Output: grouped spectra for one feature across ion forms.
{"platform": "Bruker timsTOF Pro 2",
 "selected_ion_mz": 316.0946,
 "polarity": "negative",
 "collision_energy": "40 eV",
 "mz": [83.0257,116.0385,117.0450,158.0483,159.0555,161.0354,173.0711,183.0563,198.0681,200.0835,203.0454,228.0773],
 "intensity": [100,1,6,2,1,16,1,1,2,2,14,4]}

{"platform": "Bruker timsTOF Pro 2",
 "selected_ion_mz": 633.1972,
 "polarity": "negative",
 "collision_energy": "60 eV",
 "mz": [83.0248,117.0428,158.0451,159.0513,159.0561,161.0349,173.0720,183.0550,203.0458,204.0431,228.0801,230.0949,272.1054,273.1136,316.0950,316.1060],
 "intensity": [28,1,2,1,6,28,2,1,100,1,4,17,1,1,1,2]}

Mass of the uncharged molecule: 317.1019 from 316.0946 as [M-H]-, 317.1022 from 633.1972 as [2M-H]-.
Q: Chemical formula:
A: C15H15N3O5
Q: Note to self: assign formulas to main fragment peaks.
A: from the [2M-H]- precursor, 230.0949 C12H12N3O2-; 159.0561 C9H7N2O-; 83.0248 C3H3N2O-
Q: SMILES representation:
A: Cc1nc(-c2cccc(C(=O)N3CCOCC3C(=O)O)c2)no1
